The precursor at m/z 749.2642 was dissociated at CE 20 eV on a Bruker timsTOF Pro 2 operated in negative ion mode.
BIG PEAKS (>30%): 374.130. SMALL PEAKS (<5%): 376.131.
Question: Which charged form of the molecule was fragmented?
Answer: [2M-H]-
Question: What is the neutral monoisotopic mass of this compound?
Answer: 375.1365
Question: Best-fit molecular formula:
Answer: C17H21N5O3S
Question: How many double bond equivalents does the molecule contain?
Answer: 10
